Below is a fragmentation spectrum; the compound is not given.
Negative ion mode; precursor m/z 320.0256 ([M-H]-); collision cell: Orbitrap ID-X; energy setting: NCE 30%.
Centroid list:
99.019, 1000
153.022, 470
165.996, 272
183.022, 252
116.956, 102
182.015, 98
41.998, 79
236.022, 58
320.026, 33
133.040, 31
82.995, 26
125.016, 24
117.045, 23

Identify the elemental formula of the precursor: C14H11ClN3O2S-. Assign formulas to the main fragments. 165.996 C7H4NO2S-, 153.022 C7H6ClN2-, 99.019 C3H3N2O2-. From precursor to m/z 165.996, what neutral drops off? C7H7ClN2. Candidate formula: C14H12ClN3O2S. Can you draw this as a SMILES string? O=C(CNC(=O)c1cccs1)NN=Cc1cccc(Cl)c1.
